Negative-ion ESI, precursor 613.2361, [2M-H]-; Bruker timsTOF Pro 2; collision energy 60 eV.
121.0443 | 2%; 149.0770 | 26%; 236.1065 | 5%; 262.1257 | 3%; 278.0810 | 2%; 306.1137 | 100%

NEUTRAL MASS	307.1220
FORMULA	C16H18FNO4
FRAGMENTS	149.0770 C10H10F-
SMILES	C1CN(C(=O)C2(c3cccc(F)c3)CCC2)CC(C(=O)O)O1
